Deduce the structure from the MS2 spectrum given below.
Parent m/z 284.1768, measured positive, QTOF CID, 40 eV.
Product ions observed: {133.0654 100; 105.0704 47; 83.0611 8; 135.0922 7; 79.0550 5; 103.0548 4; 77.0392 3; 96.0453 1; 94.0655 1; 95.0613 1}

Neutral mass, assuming [M+H]+: 284.1768 - 1.0073 = 283.1695 Da.
formula_candidates=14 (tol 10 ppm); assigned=C17H21N3O; error=+3.7 ppm; rdbe=9
The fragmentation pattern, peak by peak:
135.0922 C8H11N2+, loss of C9H11NO
133.0654 C9H9O+, loss of C8H13N3
105.0704 C8H9+, loss of C9H13N3O
103.0548 C8H7+, loss of C9H15N3O
83.0611 C4H7N2+, loss of C13H15NO
77.0392 C6H5+, loss of C11H17N3O; phenyl
Substructure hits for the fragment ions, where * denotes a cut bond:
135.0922 *CCCC(*)c1ccnn1C
133.0654 *C(=O)c1cc(C)cc(C)c1
105.0704 *c1cc(C)cc(C)c1
103.0548 *c1cc(C)cc(C)c1
The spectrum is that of 5-[1-(3,5-dimethylbenzoyl)pyrrolidin-2-yl]-1-methyl-1H-pyrazole, C17H21N3O, SMILES Cc1cc(C)cc(C(=O)N2CCCC2c2ccnn2C)c1.
